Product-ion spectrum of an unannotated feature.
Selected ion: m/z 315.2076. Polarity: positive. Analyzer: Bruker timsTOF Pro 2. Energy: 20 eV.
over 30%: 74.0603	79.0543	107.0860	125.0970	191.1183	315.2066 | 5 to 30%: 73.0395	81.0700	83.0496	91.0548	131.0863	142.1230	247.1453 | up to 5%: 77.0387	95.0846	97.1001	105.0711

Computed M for [M+H]+: 315.2076 - 1.0073 = 314.2003
19 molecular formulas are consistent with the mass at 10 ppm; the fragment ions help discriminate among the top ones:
C12H26N8S +0.7 ppm, 74%
C16H27FN2O3 -0.8 ppm, 72%
C19H26N2O2 +2.8 ppm, 99%
C12H23FN8O +7.8 ppm, 99%
C16H30N2O2S -7.9 ppm, 72%
Parsimony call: C19H26N2O2 (+2.8 ppm, RDBE 8) beats C12H23FN8O, which covers the fragments equally but needs more heteroatom kinds.
Working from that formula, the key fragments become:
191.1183 C11H15N2O+, loss of C8H12O
125.0970 C8H13O+, loss of C11H14N2O
107.0860 C8H11+, loss of C11H16N2O2
79.0543 C6H7+, loss of C13H20N2O2
74.0603 C3H8NO+, loss of C16H19NO
On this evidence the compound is 1-(2-cyclopropyloxan-4-yl)-3-[(2,3-dihydro-1H-inden-5-yl)methyl]urea (C19H26N2O2), SMILES O=C(NCc1ccc2c(c1)CCC2)NC1CCOC(C2CC2)C1.
